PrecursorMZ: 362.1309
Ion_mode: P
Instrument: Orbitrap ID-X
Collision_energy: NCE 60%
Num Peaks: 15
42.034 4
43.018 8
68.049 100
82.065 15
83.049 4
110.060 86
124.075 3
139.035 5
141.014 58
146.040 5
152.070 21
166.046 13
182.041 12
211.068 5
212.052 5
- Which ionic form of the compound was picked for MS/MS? [M+H]+
- From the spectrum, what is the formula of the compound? C18H17F2N3O3
- Which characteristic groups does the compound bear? amide, benzene ring, aryl fluoride
- 2D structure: Cc1noc(C)c1CCC(=O)NCc1cc(-c2ccc(F)cc2F)on1
